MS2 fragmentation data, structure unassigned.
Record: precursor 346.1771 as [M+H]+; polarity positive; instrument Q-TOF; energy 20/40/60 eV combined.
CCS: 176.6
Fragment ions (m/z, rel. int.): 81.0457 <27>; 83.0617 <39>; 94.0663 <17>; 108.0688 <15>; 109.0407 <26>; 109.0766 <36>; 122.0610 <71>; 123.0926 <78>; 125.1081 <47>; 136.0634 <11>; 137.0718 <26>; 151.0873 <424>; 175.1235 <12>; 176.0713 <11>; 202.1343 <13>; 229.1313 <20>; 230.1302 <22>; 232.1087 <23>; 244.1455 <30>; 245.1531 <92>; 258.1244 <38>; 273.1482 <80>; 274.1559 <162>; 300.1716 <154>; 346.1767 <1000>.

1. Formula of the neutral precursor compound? C18H23N3O4
2. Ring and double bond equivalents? 9
3. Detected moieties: carboxylic acid; amide; benzene ring; pyrazole
4. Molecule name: 2-{2-methyl-5-[1-methyl-3-(propan-2-yl)-1H-pyrazole-5-amido]phenoxy}propanoic acid
5. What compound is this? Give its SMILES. Cc1ccc(NC(=O)c2cc(C(C)C)nn2C)cc1OC(C)C(=O)O
